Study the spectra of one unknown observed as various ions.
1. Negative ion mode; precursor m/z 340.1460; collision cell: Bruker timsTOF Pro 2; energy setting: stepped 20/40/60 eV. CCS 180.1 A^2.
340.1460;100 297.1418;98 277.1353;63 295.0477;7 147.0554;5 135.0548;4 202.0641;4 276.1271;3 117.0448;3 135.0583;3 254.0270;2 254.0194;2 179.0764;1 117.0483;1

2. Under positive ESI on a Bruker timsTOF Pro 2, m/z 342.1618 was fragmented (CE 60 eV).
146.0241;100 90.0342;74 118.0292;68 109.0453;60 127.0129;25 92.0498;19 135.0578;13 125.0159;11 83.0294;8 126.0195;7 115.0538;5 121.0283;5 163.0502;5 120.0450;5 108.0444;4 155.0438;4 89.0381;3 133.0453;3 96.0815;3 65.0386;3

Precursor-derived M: 341.1533 from 340.1460 as [M-H]-, 341.1545 from 342.1618 as [M+H]+.
{"formula": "C19H20FN3O2", "fragments": "from the [M+H]+ precursor, 146.0241 C8H4NO2+; 118.0292 C7H4NO+; 109.0453 C7H6F+; 92.0498 C6H6N+; 90.0342 C6H4N+", "smiles": "NC(=O)Nc1cccc(C(=O)N2CCCC2Cc2ccc(F)cc2)c1", "name": "(3-{2-[(4-fluorophenyl)methyl]pyrrolidine-1-carbonyl}phenyl)urea"}
